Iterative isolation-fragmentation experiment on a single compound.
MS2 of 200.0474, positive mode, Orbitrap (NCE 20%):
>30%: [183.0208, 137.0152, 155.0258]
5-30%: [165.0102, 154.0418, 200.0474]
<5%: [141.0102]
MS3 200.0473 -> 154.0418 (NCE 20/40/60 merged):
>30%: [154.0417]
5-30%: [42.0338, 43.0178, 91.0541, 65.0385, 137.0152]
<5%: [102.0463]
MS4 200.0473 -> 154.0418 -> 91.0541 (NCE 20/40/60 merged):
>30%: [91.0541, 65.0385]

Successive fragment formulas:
C9H11ClNO2+ -(CH2O2)-> C8H9ClN+
Adduct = [M+H]+
Formula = C9H10ClNO2
Smiles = CC(N)(C(=O)O)c1ccccc1Cl
